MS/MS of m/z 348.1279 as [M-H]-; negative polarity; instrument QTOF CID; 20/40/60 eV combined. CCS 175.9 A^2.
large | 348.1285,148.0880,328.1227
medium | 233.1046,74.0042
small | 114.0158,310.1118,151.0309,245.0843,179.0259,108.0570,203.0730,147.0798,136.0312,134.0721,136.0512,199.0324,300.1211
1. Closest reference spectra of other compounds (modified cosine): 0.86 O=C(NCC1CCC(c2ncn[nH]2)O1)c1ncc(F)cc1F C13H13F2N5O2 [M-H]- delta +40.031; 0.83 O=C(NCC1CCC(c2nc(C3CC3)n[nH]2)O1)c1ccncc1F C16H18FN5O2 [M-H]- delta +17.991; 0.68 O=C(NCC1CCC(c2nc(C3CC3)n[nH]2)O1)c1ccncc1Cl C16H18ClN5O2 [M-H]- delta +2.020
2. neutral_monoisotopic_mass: 349.1350
3. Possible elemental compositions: C16H17F2N5O2 (+0.4 ppm), C10H19N7O7 (+1.7 ppm), C9H22F3N7S2 (+6.2 ppm), C9H22F2N5O5P (+7.2 ppm), C10H24FN3O7S (+9.4 ppm); 64 CHNOPSFCl formulas within 10 ppm
4. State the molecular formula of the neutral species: C16H17F2N5O2
5. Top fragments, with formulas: 328.1227 C16H15FN5O2-; 233.1046 C11H13N4O2-; 148.0880 C8H10N3-
6. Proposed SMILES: O=C(NCC1CCC(c2nc(C3CC3)n[nH]2)O1)c1ncc(F)cc1F
